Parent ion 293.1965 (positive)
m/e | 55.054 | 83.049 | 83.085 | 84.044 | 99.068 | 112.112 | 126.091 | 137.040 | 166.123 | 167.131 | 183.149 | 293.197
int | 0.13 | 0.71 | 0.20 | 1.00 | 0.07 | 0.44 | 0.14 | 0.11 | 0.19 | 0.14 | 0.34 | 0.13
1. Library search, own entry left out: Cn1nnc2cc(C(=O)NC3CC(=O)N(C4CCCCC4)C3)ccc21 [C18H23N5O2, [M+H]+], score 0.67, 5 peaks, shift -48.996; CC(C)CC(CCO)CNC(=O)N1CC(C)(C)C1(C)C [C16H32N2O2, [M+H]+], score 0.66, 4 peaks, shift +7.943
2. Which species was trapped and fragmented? [M+H]+
3. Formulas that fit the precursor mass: C10H25ClN8 (+0.5 ppm), C15H32OS2 (-0.8 ppm), C14H28O6 (+2.2 ppm), C15H24N4O2 (-2.4 ppm); 6 CHNOPSFCl formulas within 5 ppm
4. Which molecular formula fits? C15H24N4O2
5. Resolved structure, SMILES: O=C1C(n2cc(CCCO)nn2)CCN1C1CCCCC1
6. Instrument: Orbitrap ID-X
7. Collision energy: NCE 30
